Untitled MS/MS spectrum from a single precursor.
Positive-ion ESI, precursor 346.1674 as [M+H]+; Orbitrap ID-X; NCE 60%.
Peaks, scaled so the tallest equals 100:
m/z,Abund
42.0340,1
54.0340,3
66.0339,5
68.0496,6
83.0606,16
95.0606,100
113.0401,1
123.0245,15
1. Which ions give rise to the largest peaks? 123.0245 C7H4FO+, 95.0606 C5H7N2+, 83.0606 C4H7N2+, 68.0496 C4H6N+, 66.0339 C4H4N+
2. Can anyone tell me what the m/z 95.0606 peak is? C5H7N2+
3. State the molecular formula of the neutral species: C17H20FN5O2
4. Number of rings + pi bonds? 10
5. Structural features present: amide; urea; benzene ring; piperazine; pyrazole; aryl fluoride
6. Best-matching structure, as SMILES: Cc1[nH]ncc1CNC(=O)N1CCN(C(=O)c2cccc(F)c2)CC1
